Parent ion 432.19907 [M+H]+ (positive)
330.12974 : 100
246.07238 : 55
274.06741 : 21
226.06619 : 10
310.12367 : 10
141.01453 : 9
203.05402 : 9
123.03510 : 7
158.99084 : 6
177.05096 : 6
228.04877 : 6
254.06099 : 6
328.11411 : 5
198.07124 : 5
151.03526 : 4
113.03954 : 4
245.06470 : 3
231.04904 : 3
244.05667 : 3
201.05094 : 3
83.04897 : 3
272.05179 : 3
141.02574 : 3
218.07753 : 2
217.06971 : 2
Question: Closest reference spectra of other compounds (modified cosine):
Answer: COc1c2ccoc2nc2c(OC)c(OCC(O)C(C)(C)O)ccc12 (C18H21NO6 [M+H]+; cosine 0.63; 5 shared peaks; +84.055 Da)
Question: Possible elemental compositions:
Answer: C24H27F2NO4 (+2.3 ppm), C20H26FN7OS (+3.3 ppm), C18H30ClN5O5 (-4.1 ppm); 58 CHNOPSFCl formulas within 5 ppm
Question: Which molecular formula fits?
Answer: C24H27F2NO4
Question: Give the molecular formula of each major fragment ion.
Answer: 330.12974 C19H18F2NO2+, 274.06741 C15H10F2NO2+, 246.07238 C14H10F2NO+
Question: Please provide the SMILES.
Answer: CC1=C(C(=O)OCC2CCCO2)C(c2ccc(F)c(F)c2)C2=C(CC(C)(C)CC2=O)N1
Question: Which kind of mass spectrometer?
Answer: Orbitrap ID-X, MSn scans merged into one pseudo-MS2
Question: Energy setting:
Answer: merged NCE 15/20/40/60
